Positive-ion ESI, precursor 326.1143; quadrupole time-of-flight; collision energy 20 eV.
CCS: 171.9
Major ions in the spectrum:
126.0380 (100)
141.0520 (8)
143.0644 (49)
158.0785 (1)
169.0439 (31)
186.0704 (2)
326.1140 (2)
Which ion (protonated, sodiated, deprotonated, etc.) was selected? [M+H]+. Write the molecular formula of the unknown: C15H17F2N3OS. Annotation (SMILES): Cc1csc(C(C)NC(=O)NC(C)c2ccc(F)cc2F)n1.
